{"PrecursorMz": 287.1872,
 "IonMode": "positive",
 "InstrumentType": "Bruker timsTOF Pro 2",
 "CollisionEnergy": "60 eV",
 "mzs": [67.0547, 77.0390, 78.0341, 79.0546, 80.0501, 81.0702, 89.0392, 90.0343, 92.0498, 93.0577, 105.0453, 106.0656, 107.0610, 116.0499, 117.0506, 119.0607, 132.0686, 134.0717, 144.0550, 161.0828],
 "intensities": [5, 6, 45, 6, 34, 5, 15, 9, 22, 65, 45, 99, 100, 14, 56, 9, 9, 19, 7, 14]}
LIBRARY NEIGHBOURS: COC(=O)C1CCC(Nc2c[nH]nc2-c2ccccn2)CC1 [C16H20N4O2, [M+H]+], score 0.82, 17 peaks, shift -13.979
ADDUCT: [M+H]+
CANDIDATE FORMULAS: C16H22N4O (+2.0 ppm), C16H30S2 (+3.6 ppm), C15H27ClN2O (-4.4 ppm); 11 CHNOPSFCl formulas within 10 ppm
FORMULA: C16H22N4O
PRECURSOR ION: C16H23N4O+
FRAGMENTS: 107.0610 C6H7N2+; 106.0656 C7H8N+; 105.0453 C6H5N2+; 93.0577 C6H7N+; 78.0341 C5H4N+
SMILES: CC(CC1CCOCC1)Nc1c[nH]nc1-c1ccccn1
NAME: N-[1-(oxan-4-yl)propan-2-yl]-3-(pyridin-2-yl)-1H-pyrazol-4-amine
